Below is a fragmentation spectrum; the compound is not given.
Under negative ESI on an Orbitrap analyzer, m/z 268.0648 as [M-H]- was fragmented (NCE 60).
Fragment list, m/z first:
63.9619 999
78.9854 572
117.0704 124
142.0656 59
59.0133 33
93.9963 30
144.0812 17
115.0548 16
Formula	C12H15NO4S
Smiles	CS(=O)(=O)N1CCc2ccccc2C1CC(=O)O
